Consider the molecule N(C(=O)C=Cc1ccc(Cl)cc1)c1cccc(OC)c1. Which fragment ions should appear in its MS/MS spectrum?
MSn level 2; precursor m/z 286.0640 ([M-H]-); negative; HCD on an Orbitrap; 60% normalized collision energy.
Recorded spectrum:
(41.9981, 55%) / (107.0373, 67%) / (134.0242, 100%) / (270.0320, 82%)
